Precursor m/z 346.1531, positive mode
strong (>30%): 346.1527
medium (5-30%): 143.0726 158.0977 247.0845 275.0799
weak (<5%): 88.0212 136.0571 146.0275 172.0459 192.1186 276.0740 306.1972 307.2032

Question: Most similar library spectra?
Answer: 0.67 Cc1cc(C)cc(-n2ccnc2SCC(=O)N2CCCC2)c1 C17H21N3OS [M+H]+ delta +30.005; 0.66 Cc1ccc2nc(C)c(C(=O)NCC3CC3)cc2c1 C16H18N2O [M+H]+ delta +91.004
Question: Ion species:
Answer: [M+Na]+
Question: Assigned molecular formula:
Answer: C19H21N3O2
Question: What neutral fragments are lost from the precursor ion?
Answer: C4H9N (pyrrolidine) to 275.0799
Question: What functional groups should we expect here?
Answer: amide; benzene ring; pyridine; pyrrolidine
Question: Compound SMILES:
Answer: O=C(NC(Cc1ccccc1)C(=O)N1CCCC1)c1ccccn1
Question: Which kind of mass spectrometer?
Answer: Bruker timsTOF Pro 2
Question: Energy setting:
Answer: stepped 20/40/60 eV
Question: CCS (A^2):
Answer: 179.9
